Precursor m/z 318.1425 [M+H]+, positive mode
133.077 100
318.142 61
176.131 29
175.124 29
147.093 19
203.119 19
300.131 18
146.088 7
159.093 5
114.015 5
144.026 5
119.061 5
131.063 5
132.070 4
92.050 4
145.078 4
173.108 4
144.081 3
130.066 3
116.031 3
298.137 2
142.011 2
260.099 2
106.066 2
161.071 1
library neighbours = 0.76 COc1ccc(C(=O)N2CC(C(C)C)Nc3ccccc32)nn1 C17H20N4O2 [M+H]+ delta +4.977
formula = C17H17F2N3O
groups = amide; aniline nitrogen; benzene ring; pyridine; aryl fluoride
smiles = CC1CN(C)c2ccccc2N(C(=O)c2ncc(F)cc2F)C1
instrument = Bruker timsTOF Pro 2
collision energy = 20/40/60 eV combined
ccs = 164.4
